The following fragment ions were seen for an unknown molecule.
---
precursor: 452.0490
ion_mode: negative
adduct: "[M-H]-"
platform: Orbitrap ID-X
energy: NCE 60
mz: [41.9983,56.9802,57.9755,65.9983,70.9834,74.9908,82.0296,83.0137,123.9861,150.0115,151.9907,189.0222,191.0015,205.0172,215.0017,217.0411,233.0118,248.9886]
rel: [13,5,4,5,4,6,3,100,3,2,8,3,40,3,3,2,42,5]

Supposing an [M-H]- ion, M works out to 452.0490 + 1.0073 = 453.0563 Da.
Mass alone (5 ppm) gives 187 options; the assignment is C19H17ClFN3O5S, error +0.3 ppm, RDBE 12.
Assign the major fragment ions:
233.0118 C11H6ClN2O2-, loss of C8H10FNO3S
83.0137 C4H3O2-, loss of C15H13ClFN3O3S
65.9983 C3NO-, loss of C16H16ClFN2O4S
56.9802 C2HS-, loss of C17H15ClFN3O5
41.9983 CNO-, loss of C18H16ClFN2O4S; cyanate
Identity: Flucloxacillin, C19H17ClFN3O5S, structure Cc1onc(-c2c(F)cccc2Cl)c1C(=O)NC1C(=O)N2C1SC(C)(C)C2C(=O)O.
